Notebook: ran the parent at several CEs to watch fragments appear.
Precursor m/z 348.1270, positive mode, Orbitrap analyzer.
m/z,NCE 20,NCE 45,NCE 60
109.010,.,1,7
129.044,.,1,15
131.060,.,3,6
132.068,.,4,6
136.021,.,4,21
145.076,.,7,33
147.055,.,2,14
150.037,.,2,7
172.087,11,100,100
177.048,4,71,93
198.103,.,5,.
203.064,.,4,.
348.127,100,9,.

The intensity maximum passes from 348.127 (C19H18N5S+) at low energy to 172.087 (C10H10N3+) at high energy.
ADDUCT	[M+H]+
FORMULA	C19H17N5S
SMILES	C1CN(c2cnc3ccccc3n2)CCN1c1nsc2ccccc12
